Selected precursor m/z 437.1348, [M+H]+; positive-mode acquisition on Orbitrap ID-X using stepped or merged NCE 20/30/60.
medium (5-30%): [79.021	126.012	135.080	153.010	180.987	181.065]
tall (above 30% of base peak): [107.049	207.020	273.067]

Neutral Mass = 436.1289
Precursor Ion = C22H26ClO7+
Fragments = 273.067 C16H14ClO2+; 207.020 C11H8ClO2+; 181.065 C13H9O+; 135.080 C9H11O+; 107.049 C7H7O+
Diagnostic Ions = 107.049 = hydroxybenzyl
Formula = C22H25ClO7
Rdbe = 10
Class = Benzene and substituted derivatives / Diphenylmethanes
Groups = alcohol, benzene ring, aryl chloride
Name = Ertugliflozin
Smiles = C1(O)C(O)C2(CO)COC(c3ccc(Cl)c(Cc4ccc(OCC)cc4)c3)(O2)C1O
